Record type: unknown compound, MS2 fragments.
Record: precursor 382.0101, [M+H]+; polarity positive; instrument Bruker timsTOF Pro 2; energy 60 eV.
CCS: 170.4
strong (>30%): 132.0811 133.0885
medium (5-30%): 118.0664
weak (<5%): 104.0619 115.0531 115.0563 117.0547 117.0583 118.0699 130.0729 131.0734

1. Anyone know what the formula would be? C16H16BrNO3S
2. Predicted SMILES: COc1ccc(Br)cc1S(=O)(=O)N1CCCc2ccccc21
